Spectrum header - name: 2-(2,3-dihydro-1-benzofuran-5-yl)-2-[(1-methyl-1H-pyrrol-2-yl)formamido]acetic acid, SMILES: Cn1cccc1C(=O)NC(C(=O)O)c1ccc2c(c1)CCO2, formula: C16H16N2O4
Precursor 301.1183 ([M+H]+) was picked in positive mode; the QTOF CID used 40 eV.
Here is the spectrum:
strong (>30%): 135.056 [C7H7N2O+] 149.060 [C9H9O2+] 255.112 [C15H15N2O2+] 256.118
CCS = 252.4
